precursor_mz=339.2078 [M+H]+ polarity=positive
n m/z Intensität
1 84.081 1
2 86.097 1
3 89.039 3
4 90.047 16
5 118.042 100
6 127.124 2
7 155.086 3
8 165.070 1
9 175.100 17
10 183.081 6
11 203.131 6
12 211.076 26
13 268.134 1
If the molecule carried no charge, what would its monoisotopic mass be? 338.1994
Suggest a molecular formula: C21H26N2O2
Which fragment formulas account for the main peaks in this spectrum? 211.076 C14H11O2+, 175.100 C11H13NO+, 118.042 C8H6O+
Give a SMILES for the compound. c1(COc2ccccc2)ccc(C(=O)N2CCCN(CC)CC2)cc1
MS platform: Bruker timsTOF Pro 2
CE: 40 eV
CCS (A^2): 191.3
